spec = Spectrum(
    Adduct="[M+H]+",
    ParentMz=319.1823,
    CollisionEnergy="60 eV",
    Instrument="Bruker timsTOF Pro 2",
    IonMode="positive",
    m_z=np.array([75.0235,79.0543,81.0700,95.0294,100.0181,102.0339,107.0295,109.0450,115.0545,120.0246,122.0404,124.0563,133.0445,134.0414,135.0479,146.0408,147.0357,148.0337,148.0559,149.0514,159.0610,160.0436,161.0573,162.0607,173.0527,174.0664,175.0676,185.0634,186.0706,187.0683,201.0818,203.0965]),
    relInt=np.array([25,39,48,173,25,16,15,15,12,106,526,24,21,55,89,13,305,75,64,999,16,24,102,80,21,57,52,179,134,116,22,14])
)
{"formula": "C18H23FN2O2", "smiles": "N#Cc1cc(F)ccc1N1CCC(OCC2CCCCO2)CC1"}
